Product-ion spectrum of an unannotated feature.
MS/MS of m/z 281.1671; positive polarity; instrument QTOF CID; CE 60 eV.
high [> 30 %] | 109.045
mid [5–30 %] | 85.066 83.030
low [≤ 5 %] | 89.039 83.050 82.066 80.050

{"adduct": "[M+H]+", "neutral_mass": "280.1587", "precursor_ion": "C15H22FN2O2+", "fragments": "109.045 C7H6F+; 85.066 C5H9O+; 82.066 C5H8N+", "diagnostic_ions": "109.045 = fluorobenzyl", "formula": "C15H21FN2O2", "rdbe": "6", "groups": "amide, methoxy, secondary amine, benzene ring, piperidine, aryl fluoride", "smiles": "c1cccc(CN(C)C(=O)C2(OC)CCNCC2)c1F"}
